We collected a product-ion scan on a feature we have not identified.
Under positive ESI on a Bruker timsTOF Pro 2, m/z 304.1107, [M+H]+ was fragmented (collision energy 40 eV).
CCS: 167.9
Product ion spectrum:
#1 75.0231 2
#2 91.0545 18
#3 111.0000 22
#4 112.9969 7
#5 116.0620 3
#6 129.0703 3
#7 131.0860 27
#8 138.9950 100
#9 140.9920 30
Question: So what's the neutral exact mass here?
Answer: 303.1026
Question: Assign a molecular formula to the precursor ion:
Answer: C17H19ClNO2+
Question: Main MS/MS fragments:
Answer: 138.9950 C7H4ClO+, 131.0860 C10H11+, 129.0703 C10H9+, 116.0620 C9H8+, 111.0000 C6H4Cl+, 91.0545 C7H7+
Question: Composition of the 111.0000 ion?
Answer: C6H4Cl+
Question: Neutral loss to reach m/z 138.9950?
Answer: C10H15NO
Question: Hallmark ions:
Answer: 91.0545 = benzyl/tropylium
Question: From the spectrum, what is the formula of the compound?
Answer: C17H18ClNO2
Question: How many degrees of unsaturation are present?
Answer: 9
Question: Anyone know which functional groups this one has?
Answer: amide; alcohol; benzene ring; aryl chloride
Question: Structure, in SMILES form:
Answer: CC(NC(=O)c1ccccc1Cl)C(O)Cc1ccccc1
